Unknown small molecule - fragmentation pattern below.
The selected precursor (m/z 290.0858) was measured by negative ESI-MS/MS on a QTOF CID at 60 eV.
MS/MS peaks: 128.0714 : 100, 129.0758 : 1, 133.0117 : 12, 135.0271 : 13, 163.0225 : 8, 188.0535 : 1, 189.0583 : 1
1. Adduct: [M-H]-
2. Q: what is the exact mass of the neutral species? 291.0929
3. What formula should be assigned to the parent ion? C15H16NO3S-
4. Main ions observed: 163.0225 C9H7OS-, 135.0271 C8H7S-, 133.0117 C8H5S-, 128.0714 C6H10NO2-
5. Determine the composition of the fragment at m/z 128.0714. C6H10NO2-
6. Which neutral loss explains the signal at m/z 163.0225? C6H9NO2
7. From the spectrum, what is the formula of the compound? C15H17NO3S
8. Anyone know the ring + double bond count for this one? 8
9. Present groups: carboxylic acid; amide; thioether; benzene ring; piperidine
10. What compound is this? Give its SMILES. O=C(O)C1CCCCN1C(=O)C1CSc2ccccc21
11. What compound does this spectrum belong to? 1-(2,3-dihydro-1-benzothiophene-3-carbonyl)piperidine-2-carboxylic acid
